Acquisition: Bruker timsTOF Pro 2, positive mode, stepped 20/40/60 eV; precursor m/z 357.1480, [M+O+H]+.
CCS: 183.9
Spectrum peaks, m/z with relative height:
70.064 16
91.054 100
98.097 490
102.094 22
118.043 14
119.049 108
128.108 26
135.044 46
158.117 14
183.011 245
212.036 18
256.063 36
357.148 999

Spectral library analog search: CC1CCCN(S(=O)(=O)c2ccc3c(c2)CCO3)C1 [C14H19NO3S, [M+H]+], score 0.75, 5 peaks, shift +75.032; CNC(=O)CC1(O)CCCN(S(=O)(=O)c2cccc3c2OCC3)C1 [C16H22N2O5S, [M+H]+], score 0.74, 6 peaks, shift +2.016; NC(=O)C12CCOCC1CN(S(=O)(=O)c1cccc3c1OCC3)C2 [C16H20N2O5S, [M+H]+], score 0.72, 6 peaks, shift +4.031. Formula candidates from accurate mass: C16H24N2O4S (+0.4 ppm), C16H21F5O2 (-1.1 ppm), C8H20F4N6O4 (-7.1 ppm); 58 CHNOPSFCl formulas within 10 ppm. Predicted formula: C16H24N2O4S. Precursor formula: C16H25N2O5S+. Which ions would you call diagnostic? 91.054 = benzyl/tropylium. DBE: 6. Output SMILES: O=S(=O)(NCC(O)CN1CCCCC1)c1cccc2c1OCC2. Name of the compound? N-[(2S)-2-hydroxy-3-(piperidin-1-yl)propyl]-2,3-dihydro-1-benzofuran-7-sulfonamide.
